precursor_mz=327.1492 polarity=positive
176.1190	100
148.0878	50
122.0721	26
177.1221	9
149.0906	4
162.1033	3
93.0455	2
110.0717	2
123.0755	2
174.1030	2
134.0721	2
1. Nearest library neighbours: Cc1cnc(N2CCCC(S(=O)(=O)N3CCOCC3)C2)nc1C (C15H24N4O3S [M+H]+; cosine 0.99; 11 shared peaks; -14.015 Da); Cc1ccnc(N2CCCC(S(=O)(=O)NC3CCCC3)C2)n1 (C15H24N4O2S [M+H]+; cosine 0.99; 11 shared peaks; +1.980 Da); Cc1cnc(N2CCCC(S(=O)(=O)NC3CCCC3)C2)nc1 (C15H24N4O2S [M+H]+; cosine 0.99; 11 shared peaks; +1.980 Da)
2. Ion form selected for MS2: [M+H]+
3. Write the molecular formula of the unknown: C14H22N4O3S
4. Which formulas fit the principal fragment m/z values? 176.1190 C10H14N3+, 148.0878 C8H10N3+, 122.0721 C6H8N3+
5. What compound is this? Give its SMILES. Cc1ccnc(N2CCCC(S(=O)(=O)N3CCOCC3)C2)n1
6. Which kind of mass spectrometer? Bruker timsTOF Pro 2
7. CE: 40 eV
8. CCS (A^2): 169.9
